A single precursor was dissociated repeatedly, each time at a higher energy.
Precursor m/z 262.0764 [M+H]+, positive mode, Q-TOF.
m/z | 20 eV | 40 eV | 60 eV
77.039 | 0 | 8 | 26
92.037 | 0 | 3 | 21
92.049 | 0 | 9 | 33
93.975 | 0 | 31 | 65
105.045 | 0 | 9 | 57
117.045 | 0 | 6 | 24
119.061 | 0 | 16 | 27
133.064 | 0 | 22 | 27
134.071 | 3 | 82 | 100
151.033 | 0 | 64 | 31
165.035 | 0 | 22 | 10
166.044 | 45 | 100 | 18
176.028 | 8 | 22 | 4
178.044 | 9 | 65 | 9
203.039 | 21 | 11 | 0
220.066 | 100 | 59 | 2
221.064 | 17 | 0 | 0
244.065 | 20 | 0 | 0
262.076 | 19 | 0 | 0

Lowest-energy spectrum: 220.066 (C9H10N5S+) on top. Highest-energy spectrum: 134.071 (C7H8N3+) on top.
{"fragments": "220.066 C9H10N5S+, 203.039 C9H7N4S+, 178.044 C8H8N3S+, 176.028 C8H6N3S+, 166.044 C7H8N3S+, 151.033 C7H7N2S+, 134.071 C7H8N3+, 117.045 C7H5N2+", "formula": "C11H11N5OS", "name": "5,6-dimethyl-3-{[(5-methyl-1,2,4-oxadiazol-3-yl)methyl]sulfanyl}pyridazine-4-carbonitrile", "smiles": "Cc1nc(CSc2nnc(C)c(C)c2C#N)no1"}
